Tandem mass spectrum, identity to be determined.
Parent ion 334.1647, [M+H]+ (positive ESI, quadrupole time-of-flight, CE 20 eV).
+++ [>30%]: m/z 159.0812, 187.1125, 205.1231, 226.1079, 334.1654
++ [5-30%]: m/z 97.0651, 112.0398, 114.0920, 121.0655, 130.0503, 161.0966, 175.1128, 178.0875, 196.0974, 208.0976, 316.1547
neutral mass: 333.1576
formula: C18H23NO5
rdbe: 8
groups: carboxylic acid, amide, methoxy, benzene ring
name: 2-({[4-(4-methoxyphenyl)oxan-4-yl]methyl}carbamoyl)cyclopropane-1-carboxylic acid
smiles: COc1ccc(C2(CNC(=O)C3CC3C(=O)O)CCOCC2)cc1
